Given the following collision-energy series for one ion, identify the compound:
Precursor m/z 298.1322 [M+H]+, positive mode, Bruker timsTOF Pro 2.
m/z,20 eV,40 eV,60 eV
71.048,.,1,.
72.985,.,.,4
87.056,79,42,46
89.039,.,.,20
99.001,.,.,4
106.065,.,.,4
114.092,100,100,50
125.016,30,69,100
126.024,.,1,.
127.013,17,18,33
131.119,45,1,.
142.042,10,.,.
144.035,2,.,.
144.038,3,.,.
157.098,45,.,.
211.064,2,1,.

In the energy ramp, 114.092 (C6H12NO+) starts as the base peak and 125.016 (C7H6Cl+) ends as it.
Fragments: 157.098 C7H13N2O2+, 131.119 C6H15N2O+, 125.016 C7H6Cl+, 114.092 C6H12NO+, 89.039 C7H5+, 87.056 C3H7N2O+
Formula: C14H20ClN3O2
Smiles: CC(C)C(=O)NCCNC(=O)NCc1ccc(Cl)cc1
Name: N-[2-({[(4-chlorophenyl)methyl]carbamoyl}amino)ethyl]-2-methylpropanamide
